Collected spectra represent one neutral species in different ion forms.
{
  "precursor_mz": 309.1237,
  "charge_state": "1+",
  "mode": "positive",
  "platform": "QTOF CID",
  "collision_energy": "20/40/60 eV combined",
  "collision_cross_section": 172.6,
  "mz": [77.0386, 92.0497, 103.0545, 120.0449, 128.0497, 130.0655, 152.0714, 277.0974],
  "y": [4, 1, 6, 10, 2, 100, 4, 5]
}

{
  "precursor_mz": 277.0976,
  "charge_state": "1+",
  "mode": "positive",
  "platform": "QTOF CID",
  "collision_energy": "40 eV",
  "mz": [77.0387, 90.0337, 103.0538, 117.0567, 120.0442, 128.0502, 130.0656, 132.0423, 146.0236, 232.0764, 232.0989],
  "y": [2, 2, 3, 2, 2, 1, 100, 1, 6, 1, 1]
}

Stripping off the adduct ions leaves 308.1164 from 309.1237 as [M+H]+, 308.1165 from 277.0976 as [M+H-CH3OH]+.
formula: C18H16N2O3
fragments: from the [M+H]+ precursor, 277.0974 C17H13N2O2+, 152.0714 C8H10NO2+, 130.0655 C9H8N+, 120.0449 C7H6NO+, 77.0386 C6H5+
class: Benzenoids > Benzene and substituted derivatives
smiles: c1ccc2c(CC(=O)Nc3ccccc3C(=O)OC)c[nH]c2c1
name: methyl 2-[2-(1H-indol-3-yl)acetamido]benzoate
